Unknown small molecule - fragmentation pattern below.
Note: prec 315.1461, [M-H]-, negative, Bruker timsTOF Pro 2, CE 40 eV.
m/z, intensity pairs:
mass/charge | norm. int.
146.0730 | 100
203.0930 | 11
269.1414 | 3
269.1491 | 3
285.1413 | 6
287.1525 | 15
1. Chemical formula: C16H20N4O3
2. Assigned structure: Cc1cn2cc(NC(=O)CN3CCCCC(O)C3=O)ccc2n1
